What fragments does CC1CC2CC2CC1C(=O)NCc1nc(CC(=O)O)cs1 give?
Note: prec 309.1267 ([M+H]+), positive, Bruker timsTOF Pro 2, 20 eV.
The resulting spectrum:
67.055   8, 93.071   35, 109.102   100, 137.097   7, 156.012   37, 173.039   98, 263.122   5, 291.118   3
309.128   73
